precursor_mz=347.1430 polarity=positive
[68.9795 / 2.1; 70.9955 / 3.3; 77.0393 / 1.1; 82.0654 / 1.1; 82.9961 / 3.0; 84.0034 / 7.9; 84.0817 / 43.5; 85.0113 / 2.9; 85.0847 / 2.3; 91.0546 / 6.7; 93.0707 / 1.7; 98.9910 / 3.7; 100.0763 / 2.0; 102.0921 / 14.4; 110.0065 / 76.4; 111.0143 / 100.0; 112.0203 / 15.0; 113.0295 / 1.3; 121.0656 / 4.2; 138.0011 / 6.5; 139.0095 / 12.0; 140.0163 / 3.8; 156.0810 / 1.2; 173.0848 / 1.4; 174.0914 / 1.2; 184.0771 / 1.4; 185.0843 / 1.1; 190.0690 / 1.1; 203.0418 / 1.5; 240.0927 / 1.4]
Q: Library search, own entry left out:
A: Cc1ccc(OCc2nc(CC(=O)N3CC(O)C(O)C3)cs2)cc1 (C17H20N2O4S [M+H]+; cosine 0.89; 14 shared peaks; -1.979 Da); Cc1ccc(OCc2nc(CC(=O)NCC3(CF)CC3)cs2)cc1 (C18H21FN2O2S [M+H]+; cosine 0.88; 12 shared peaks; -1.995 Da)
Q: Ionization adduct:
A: [M+H]+
Q: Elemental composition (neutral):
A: C18H22N2O3S
Q: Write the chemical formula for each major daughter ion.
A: 111.0143 C5H5NS+; 110.0065 C5H4NS+; 84.0817 C5H10N+
Q: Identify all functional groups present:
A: amide, alcohol, benzene ring, thiazole
Q: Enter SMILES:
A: CCC1(O)CN(C(=O)Cc2csc(COc3ccc(C)cc3)n2)C1
Q: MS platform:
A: Bruker timsTOF Pro 2
Q: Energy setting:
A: 60 eV
Q: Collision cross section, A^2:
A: 190.6
